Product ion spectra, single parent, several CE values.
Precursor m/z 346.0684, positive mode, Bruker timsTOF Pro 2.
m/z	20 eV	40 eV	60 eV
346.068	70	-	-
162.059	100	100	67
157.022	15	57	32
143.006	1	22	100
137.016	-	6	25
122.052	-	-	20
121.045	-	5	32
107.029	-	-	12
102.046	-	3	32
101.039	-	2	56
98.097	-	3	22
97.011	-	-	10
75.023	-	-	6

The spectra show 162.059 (C6H12NO2S+) as the strongest signal at low energy, with 143.006 (C7H5ClF+) taking its place at high energy.
Q: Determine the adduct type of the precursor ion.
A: [M+H]+
Q: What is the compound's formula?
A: C15H17ClFNO3S
Q: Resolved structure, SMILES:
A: C1C2CS(=O)(=O)CC2CN1C(=O)CCc1ccc(Cl)c(F)c1
